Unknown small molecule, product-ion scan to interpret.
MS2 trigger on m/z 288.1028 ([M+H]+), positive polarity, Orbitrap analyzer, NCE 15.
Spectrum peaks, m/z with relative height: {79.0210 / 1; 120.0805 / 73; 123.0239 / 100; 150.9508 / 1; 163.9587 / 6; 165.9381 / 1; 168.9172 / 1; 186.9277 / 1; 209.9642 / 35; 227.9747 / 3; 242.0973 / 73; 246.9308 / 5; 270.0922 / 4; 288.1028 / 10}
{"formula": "C16H14FNO3", "smiles": "O=C(NC(Cc1ccccc1)C(=O)O)c1ccc(F)cc1"}
